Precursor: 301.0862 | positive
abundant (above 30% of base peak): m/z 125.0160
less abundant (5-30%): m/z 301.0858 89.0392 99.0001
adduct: [M+H]+
neutral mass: 300.0778
formula: C15H13ClN4O
fragments: 125.0160 C7H6Cl+; 89.0392 C7H5+
smiles: C=CCn1cnc2c(cnn2Cc2ccc(Cl)cc2)c1=O
instrument: Bruker timsTOF Pro 2
collision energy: 20/40/60 eV combined
